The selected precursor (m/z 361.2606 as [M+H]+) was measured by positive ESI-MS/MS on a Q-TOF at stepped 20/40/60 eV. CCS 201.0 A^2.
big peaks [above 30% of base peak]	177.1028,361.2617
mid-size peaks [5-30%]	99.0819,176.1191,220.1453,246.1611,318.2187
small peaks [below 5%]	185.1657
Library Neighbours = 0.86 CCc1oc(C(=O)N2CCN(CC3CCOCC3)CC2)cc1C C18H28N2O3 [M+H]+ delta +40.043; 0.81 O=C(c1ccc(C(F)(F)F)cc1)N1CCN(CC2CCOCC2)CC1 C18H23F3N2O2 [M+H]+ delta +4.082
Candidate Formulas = C20H32N4O2 (+2.2 ppm), C10H30F2N10O2 (+3.3 ppm), C17H33F5N2 (-8.5 ppm); 18 CHNOPSFCl formulas within 10 ppm
Formula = C20H32N4O2
Fragments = 318.2187 C18H28N3O2+, 220.1453 C12H18N3O+, 177.1028 C10H13N2O+
Groups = amide; tertiary amine; piperazine; pyrazole
Smiles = C1CC(CN2CCN(C(=O)c3cc(C4CCCCC4)n[nH]3)CC2)CCO1
Name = 1-(3-cyclohexyl-1H-pyrazole-5-carbonyl)-4-[(oxan-4-yl)methyl]piperazine
